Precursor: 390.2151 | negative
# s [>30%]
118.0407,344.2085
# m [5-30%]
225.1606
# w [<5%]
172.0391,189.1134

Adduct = [M+HCOO]-
Formula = C18H27N5O2
Precursor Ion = C19H28N5O4-
Fragments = 344.2085 C18H26N5O2-; 225.1606 C12H21N2O2-; 118.0407 C6H4N3-
Smiles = COCC1(CNC(=O)NC(c2nnc3ccccn23)C(C)C)CCC1
Instrument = Bruker timsTOF Pro 2
Collision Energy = 20/40/60 eV combined
Ccs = 206.8
